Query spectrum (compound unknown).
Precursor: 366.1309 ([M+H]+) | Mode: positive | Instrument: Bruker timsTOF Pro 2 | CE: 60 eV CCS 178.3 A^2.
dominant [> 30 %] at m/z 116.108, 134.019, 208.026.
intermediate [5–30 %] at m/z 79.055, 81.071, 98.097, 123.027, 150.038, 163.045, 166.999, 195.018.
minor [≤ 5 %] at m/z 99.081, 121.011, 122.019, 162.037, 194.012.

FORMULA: C17H23N3O2S2
SMILES: s1cc(-c2ccc(CCNC(=O)N3CCC(CO)CC3)s2)nc1C
